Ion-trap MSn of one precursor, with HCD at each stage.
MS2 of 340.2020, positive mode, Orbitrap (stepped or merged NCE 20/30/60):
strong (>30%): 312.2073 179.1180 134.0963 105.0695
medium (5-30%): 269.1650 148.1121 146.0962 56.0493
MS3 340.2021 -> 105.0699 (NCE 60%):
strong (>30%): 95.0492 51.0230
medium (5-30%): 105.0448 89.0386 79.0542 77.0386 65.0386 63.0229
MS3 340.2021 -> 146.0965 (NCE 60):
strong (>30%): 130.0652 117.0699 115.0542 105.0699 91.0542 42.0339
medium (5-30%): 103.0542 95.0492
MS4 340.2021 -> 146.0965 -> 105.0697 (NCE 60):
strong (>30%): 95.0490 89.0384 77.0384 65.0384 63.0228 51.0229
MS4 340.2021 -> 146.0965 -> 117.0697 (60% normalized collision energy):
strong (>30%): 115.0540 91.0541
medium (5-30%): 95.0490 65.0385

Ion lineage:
C20H26N3O2+ -(C12H17N3O2)-> C8H9+
C20H26N3O2+ -(C10H14N2O2)-> C10H12N+ -(C2H3N)-> C8H9+
C20H26N3O2+ -(C10H14N2O2)-> C10H12N+ -(CH3N)-> C9H9+
Adduct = [M+H]+
Formula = C20H25N3O2
Smiles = n1oc2c(c1CN1CCCNC(=O)C1Cc1ccccc1)CCCC2
